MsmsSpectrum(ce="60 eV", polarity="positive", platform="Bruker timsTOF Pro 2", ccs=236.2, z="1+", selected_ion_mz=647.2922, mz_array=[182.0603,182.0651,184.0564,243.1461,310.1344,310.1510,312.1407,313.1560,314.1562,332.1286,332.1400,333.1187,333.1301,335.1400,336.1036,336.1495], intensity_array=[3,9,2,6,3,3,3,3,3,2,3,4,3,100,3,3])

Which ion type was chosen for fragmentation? [2M+Na]+
MolecularFormula: C15H24N2O3S
Calculate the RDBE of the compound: 5
What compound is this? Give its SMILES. C1CC1C1CC1C(=O)N1CCCC(N2CCCS2(=O)=O)C1
Chemical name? 2-(1-{[1,1'-bi(cyclopropane)]-2-carbonyl}piperidin-3-yl)-1lambda6,2-thiazolidine-1,1-dione
